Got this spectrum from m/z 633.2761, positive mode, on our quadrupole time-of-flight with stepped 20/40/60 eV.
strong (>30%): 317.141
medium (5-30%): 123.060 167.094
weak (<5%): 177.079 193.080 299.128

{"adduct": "[2M+H]+", "formula": "C16H17FN4O2", "fragments": "317.141 C16H18FN4O2+, 123.060 C8H8F+", "smiles": "CC(C(=O)Nc1cc2n(n1)CCN(C)C2=O)c1cccc(F)c1"}
